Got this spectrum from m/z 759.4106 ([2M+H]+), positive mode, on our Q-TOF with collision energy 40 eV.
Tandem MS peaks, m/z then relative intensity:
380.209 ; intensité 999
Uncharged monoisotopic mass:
379.2008
Provide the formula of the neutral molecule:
C21H25N5O2
